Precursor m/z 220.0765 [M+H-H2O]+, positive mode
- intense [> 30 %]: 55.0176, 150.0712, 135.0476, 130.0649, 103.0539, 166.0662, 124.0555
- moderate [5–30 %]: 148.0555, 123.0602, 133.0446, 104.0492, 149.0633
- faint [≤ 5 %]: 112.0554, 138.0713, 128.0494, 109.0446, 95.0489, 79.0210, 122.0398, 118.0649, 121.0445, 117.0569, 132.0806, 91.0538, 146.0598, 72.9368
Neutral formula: C12H12FNO3
Determine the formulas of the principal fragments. 150.0712 C9H9FN+; 135.0476 C8H6FN+; 55.0176 C3H3O+
Structure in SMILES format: O=C(O)CCN1C(=O)CCc2cc(F)ccc21
MS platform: Orbitrap ID-X
Collision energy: 60% (normalized)
